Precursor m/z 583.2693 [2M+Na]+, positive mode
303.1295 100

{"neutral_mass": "280.1399", "formula": "C12H19F3N2O2", "instrument": "Bruker timsTOF Pro 2", "collision_energy": "20 eV", "ccs": "214.6"}
